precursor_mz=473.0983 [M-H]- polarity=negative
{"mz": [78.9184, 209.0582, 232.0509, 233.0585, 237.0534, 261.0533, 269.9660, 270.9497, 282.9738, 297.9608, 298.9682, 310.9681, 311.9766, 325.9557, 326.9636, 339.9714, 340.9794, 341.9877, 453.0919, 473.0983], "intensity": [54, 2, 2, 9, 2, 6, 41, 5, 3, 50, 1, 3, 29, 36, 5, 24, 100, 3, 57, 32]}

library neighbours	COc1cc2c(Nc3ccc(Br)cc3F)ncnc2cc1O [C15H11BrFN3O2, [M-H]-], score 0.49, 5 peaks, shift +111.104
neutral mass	474.1067
formula	C22H24BrFN4O2
fragments	453.0919 C22H22BrN4O2-; 341.9877 C15H9BrN3O2-; 340.9794 C15H8BrN3O2-; 339.9714 C15H7BrN3O2-; 326.9636 C14H6BrN3O2-; 325.9557 C14H5BrN3O2-; 311.9766 C14H7BrN3O-; 78.9184 Br-
neutral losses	FH (hydrogen fluoride) to 453.0919
diagnostic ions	78.9184 = bromide
class	Organoheterocyclic compounds > Diazanaphthalenes > Benzodiazines
name	Vandetanib
smiles	c1(Br)ccc(Nc2ncnc3cc(OCC4CCN(C)CC4)c(OC)cc23)c(F)c1
instrument	Orbitrap ID-X
collision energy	NCE 20/30/60 merged
